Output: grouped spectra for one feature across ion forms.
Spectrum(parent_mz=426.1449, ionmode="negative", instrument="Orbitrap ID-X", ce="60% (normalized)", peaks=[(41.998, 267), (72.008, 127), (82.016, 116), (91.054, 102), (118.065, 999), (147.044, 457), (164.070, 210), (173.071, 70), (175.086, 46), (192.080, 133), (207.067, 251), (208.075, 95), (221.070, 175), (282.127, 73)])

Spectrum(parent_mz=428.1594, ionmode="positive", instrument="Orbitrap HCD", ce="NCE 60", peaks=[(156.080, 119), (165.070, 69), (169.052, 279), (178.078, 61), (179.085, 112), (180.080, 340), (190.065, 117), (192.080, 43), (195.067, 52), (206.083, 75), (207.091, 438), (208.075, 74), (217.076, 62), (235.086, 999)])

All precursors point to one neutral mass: 427.1522 from 426.1449 as [M-H]-, 427.1521 from 428.1594 as [M+H]+.
- Elemental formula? C25H21N3O4
- Which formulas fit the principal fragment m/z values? from the [M-H]- precursor, 221.070 C14H9N2O-, 164.070 C9H10NO2-, 118.065 C8H8N-, 72.008 C2H2NO2-, 41.998 CNO-
- Proposed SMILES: O=C(Cn1nc(-c2ccc3ccccc3c2)ccc1=O)NC(Cc1ccccc1)C(=O)O
